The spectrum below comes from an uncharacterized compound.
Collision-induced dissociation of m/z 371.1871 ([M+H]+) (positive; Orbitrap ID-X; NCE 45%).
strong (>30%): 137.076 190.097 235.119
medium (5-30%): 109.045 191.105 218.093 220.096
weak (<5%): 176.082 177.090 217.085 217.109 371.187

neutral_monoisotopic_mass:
370.1805
Exercise: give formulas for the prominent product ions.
235.119 C11H15N4O2+, 220.096 C10H12N4O2+, 218.093 C11H12N3O2+, 190.097 C10H12N3O+, 137.076 C9H10F+
The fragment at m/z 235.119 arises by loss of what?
C9H9F
Which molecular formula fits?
C20H23FN4O2
What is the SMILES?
Cc1nc2c(c(C)c1CC(=O)NC(C)(C)c1ccc(F)cc1)c(=O)[nH]n2C
